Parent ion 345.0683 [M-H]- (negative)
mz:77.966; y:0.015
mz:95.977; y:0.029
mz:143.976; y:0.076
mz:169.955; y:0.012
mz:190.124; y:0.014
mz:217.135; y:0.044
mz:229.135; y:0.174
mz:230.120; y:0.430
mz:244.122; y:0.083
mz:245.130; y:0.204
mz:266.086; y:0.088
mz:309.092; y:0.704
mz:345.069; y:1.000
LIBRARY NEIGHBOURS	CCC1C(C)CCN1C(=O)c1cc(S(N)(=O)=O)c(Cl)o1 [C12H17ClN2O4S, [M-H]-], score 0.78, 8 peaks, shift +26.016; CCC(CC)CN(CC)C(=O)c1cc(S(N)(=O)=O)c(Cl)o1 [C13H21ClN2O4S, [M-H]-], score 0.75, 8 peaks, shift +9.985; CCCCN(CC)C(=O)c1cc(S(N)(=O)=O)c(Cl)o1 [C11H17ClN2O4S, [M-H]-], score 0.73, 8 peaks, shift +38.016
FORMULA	C14H19ClN2O4S
FRAGMENTS	309.092 C14H17N2O4S-, 266.086 C13H16NO3S-, 230.120 C14H16NO2-, 143.976 C4H2NO3S-
RDBE	6
SMILES	CC(NC(=O)c1cc(S(N)(=O)=O)c(Cl)o1)C1CC2CCC1C2
INSTRUMENT	Bruker timsTOF Pro 2
COLLISION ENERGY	20 eV
CCS	190.3
